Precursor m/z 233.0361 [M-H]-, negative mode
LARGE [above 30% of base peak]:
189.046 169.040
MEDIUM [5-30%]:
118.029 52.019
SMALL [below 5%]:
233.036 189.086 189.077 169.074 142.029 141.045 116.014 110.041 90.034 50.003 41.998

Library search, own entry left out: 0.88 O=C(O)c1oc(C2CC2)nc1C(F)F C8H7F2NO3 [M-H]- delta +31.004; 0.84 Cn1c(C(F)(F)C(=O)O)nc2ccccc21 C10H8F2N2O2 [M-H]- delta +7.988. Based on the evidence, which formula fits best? C11H7FN2O3. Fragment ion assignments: 189.046 C10H6FN2O-, 169.040 C10H5N2O-, 41.998 CNO-. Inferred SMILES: O=C(O)c1ccc(=O)n(-c2ccccc2F)n1. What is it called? 1-(2-FLUOROPHENYL)-6-OXO-1,6-DIHYDROPYRIDAZINE-3-CARBOXYLIC ACID. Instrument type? Orbitrap ID-X. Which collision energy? merged NCE 15/20/60.
